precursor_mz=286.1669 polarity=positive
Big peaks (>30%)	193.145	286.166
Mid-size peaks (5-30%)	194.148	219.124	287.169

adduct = [M+H]+
candidate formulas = C15H19N5O (+2.3 ppm), C13H24N3O2P (-3.5 ppm), C14H24ClN3O (-4.1 ppm); 14 CHNOPSFCl formulas within 10 ppm
formula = C15H19N5O
name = 1-(1H-pyrrole-2-carbonyl)-3-{5H,6H,7H-pyrrolo[2,1-c][1,2,4]triazol-3-yl}piperidine
smiles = O=C(c1ccc[nH]1)N1CCCC(c2nnc3n2CCC3)C1
instrument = Bruker timsTOF Pro 2
collision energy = 20 eV
ccs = 165.8
